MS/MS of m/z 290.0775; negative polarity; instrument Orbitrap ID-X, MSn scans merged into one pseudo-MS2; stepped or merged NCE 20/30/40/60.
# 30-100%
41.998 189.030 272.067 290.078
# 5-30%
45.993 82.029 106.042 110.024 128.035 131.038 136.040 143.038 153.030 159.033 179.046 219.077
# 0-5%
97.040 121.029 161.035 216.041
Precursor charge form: [M-H]-
Monoisotopic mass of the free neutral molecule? 291.0855
Possible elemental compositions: C14H14FN3OS (+2.1 ppm), C13H13N3O5 (-2.6 ppm), C13H16ClF2NO2 (+3.5 ppm), C13H19ClFNOS (-4.2 ppm); 16 CHNOPSFCl formulas within 5 ppm
Which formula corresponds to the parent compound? C13H13N3O5
MS2 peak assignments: 272.067 C13H10N3O4-, 189.030 C9H5N2O3-, 179.046 C8H7N2O3-, 159.033 C9H5NO2-, 136.040 C7H6NO2-, 82.029 C4H4NO-, 45.993 NO2-, 41.998 CNO-
Propose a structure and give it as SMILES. [O-][N+](=O)c1cccc(C(=O)NC2CCC(=O)NC2=O)c1C
